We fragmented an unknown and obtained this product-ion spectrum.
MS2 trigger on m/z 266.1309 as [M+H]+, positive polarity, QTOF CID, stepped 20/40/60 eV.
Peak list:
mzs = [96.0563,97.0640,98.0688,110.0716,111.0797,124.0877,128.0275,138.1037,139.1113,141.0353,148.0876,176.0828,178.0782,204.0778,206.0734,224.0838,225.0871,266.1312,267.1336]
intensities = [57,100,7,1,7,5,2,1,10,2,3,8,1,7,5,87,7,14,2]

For [M+H]+ the neutral molecule weighs 266.1309 - 1.0073 = 265.1236.
Mass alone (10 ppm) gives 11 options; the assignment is C13H16FN3O2, error +3.7 ppm, RDBE 7.
With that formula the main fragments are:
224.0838 C10H11FN3O2+, loss of propene (C3H6)
206.0734 C10H9FN3O+, loss of C3H8O
204.0778 C10H10N3O2+, loss of C3H7F
139.1113 C9H15O+, loss of C4H2FN3O
Portions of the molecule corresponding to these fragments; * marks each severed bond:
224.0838 *Oc1cc(F)ccc1OCc1ncnn1C
206.0734 *c1cc(F)ccc1OCc1ncnn1C
204.0778 *Oc1cc(*)ccc1OCc1ncnn1C
Correct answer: CC(C)Oc1cc(F)ccc1OCc1ncnn1C with formula C13H16FN3O2
